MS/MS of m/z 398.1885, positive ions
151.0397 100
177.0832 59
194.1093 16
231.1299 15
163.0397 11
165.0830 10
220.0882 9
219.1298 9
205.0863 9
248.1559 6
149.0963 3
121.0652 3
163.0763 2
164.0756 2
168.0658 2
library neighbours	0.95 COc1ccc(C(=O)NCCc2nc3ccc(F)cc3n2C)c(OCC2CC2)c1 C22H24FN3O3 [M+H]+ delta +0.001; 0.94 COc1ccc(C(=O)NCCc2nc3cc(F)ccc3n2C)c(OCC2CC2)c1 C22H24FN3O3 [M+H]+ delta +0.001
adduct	[M+H]+
formula	C22H24FN3O3
groups	amide, methoxy, benzene ring, imidazole, aryl fluoride
smiles	COc1ccc(C(=O)NCCc2nc3c(F)cccc3n2C)c(OCC2CC2)c1
instrument	Bruker timsTOF Pro 2
collision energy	40 eV
ccs	199.5
